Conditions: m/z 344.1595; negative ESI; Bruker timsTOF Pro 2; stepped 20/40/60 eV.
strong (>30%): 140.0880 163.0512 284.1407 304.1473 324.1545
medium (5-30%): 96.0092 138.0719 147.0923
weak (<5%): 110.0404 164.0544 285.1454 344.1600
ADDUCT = [M-H]-
NEUTRAL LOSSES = FH (hydrogen fluoride) to 324.1545
FORMULA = C16H22F3N3O2
SMILES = O=C(CCc1nc(C2CC2)no1)NC1CCCCC1CC(F)(F)F
NAME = 3-(3-cyclopropyl-1,2,4-oxadiazol-5-yl)-N-[(1S,2S)-2-(2,2,2-trifluoroethyl)cyclohexyl]propanamide
